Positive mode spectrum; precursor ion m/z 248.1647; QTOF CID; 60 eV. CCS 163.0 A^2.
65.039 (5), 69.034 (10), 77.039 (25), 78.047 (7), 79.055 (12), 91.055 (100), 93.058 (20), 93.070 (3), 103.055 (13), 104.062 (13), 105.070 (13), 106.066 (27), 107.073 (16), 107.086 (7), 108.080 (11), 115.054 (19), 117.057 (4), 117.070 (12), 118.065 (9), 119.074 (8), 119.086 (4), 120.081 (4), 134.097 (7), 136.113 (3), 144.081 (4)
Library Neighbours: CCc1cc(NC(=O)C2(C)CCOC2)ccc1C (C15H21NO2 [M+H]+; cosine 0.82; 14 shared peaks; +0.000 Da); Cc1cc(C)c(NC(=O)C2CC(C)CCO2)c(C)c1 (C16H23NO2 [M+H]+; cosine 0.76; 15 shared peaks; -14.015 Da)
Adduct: [M+H]+
Neutral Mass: 247.1572
Candidate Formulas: C15H21NO2 (+0.8 ppm), C8H21N7S (-2.0 ppm), C12H22FNO3 (-3.8 ppm), C8H18FN7O (+7.0 ppm); 5 CHNOPSFCl formulas within 10 ppm
Formula: C15H21NO2
Precursor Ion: C15H22NO2+
Rdbe: 6
Smiles: CCc1cc(NC(=O)CC2CCOC2)ccc1C
